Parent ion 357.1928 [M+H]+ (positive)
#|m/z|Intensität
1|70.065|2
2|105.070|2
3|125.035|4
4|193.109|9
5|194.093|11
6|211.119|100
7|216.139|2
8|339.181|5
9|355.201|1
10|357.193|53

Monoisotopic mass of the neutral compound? 356.1848
Which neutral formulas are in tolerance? C16H33FO3S2 (0.0 ppm), C19H24N4O3 (+1.9 ppm), C16H30F2O4S (+6.3 ppm), C12H29FN6OS2 (+7.6 ppm), C16H34Cl2N2S (+10.0 ppm); 50 CHNOPSFCl formulas within 10 ppm
Elemental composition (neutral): C19H24N4O3
Unsaturation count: 10
Q: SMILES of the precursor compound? C(=O)(NC1CC(NC(=O)CC(C)c2ccccc2)C1)c1cc(O)n(C)n1
Which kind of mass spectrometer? Bruker timsTOF Pro 2
Energy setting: 20 eV
Collision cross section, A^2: 188.4
